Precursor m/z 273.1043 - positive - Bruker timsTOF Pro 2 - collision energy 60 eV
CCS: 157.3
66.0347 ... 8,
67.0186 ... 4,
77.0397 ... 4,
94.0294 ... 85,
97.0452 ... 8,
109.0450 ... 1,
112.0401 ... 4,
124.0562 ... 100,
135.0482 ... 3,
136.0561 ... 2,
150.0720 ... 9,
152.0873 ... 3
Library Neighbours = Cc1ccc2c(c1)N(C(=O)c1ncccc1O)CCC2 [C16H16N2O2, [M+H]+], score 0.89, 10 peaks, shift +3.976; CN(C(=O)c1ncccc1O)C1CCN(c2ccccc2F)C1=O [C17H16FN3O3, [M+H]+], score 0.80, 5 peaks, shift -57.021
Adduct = [M+H]+
Formula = C15H13FN2O2
Fragments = 150.0720 C9H9FN+; 135.0482 C8H6FN+; 124.0562 C7H7FN+; 97.0452 C6H6F+
Smiles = O=C(c1ncccc1O)N1CCCc2cc(F)ccc21
Name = 2-(6-fluoro-1,2,3,4-tetrahydroquinoline-1-carbonyl)pyridin-3-ol
